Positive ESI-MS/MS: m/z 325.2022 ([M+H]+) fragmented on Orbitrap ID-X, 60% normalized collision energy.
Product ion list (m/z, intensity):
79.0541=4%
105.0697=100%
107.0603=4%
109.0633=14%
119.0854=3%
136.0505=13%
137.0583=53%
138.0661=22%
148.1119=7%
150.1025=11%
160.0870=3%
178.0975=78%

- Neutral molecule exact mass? 324.1950
- Which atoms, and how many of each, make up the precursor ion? C19H25N4O+
- Deduce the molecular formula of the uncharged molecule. C19H24N4O
- Ring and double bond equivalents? 10
- Please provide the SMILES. c1cn(C2CC2)c(=O)c(N2CCN(CCc3ccccc3)CC2)n1
